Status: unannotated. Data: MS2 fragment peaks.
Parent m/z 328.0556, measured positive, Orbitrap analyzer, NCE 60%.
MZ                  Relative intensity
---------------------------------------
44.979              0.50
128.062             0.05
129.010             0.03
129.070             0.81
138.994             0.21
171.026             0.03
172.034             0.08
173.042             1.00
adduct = [M+H]+
formula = C18H14ClNOS
smiles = O=C(NCc1ccccc1-c1ccsc1)c1cccc(Cl)c1
